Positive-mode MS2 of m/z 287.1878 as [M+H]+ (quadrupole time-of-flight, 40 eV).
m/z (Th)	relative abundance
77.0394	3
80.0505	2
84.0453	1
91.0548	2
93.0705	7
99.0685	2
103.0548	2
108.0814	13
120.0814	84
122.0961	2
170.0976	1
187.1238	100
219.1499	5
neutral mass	286.1794
precursor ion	C16H23N4O+
fragments	187.1238 C12H15N2+, 120.0814 C8H10N+, 108.0814 C7H10N+
formula	C16H22N4O
rdbe	8
groups	methoxy; tertiary amine; pyridine; pyrrolidine; imidazole
name	2-{[(2S,4R)-2-(1H-imidazol-2-yl)-4-methoxypyrrolidin-1-yl]methyl}-4,6-dimethylpyridine
smiles	COC1CC(c2ncc[nH]2)N(Cc2cc(C)cc(C)n2)C1
